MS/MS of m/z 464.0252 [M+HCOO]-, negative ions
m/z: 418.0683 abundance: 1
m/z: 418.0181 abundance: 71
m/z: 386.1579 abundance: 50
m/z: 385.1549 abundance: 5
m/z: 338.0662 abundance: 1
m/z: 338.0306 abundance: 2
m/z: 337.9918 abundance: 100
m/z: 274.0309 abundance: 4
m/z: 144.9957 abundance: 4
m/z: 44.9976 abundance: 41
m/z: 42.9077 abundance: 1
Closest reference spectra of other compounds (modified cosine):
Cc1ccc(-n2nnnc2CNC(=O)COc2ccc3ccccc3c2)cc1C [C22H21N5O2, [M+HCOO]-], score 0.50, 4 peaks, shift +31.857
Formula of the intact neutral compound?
C16H18ClNO6S2
Fragment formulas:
418.0181 C16H17ClNO6S2-, 337.9918 C11H13ClNO5S2-, 274.0309 C11H13ClNO3S-
Write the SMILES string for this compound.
COc1ccc(S(=O)(=O)N2CCC(S(=O)(=O)Cc3ccco3)C2)cc1Cl
Which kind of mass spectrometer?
Orbitrap ID-X
Energy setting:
NCE 15%
